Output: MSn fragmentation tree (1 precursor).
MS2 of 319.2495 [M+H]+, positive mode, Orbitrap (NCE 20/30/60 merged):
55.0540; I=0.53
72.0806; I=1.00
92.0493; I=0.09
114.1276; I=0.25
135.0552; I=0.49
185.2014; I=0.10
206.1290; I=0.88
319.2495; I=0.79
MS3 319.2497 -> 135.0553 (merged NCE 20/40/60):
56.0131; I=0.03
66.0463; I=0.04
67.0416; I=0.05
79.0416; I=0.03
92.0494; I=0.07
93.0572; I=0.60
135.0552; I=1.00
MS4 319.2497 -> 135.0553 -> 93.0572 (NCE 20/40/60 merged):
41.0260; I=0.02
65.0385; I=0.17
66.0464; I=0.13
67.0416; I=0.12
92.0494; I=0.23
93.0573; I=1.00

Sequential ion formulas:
C18H31N4O+ -(C11H24N2)-> C7H7N2O+ -(CNO)-> C6H7N+
Q: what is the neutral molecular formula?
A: C18H30N4O
Q: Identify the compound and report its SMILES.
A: CC1CC(C)CN(C(C)(C)CNC(=O)NCc2cccnc2)C1
